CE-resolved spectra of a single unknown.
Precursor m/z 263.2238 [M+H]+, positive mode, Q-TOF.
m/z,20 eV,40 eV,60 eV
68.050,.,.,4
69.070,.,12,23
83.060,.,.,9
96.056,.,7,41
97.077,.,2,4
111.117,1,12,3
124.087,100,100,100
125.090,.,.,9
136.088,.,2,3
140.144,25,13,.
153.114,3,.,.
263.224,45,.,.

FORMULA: C15H26N4
SMILES: CC1CC(C)(C)CC1NCCc1nnc2n1CCC2
NAME: 2,4,4-trimethyl-N-(2-{5H,6H,7H-pyrrolo[2,1-c][1,2,4]triazol-3-yl}ethyl)cyclopentan-1-amine
